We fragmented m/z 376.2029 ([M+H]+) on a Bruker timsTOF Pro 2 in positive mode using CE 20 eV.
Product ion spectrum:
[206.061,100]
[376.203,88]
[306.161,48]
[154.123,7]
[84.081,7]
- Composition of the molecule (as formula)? C23H25N3O2
- Structure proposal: CC(C)C(=O)N1CCC(NC(=O)c2ccccc2-c2ccccc2C#N)CC1
- So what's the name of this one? 2'-cyano-N-[1-(2-methylpropanoyl)piperidin-4-yl]-[1,1'-biphenyl]-2-carboxamide
